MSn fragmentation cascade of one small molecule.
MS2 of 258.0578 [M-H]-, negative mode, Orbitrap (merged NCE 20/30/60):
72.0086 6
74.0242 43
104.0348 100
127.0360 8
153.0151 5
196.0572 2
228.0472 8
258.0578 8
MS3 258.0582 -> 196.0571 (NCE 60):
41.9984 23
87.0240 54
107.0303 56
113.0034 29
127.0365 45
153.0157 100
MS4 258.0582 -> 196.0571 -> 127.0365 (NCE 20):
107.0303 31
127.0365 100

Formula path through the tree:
C11H10F2NO4- -(CH2O3)-> C10H8F2NO- -(C3H3NO)-> C7H5F2-
FORMULA	C11H11F2NO4
SMILES	Fc1ccc(CC(=O)NC(CO)C(=O)O)cc1F
